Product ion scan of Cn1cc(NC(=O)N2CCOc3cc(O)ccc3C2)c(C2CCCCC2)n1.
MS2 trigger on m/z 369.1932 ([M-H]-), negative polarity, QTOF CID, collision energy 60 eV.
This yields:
93.0351 <0.072> = C6H5O-, 109.0297 <0.154> = C6H5O2-, 121.0290 <1.000> = C7H5O2-, 121.0626 <0.023>
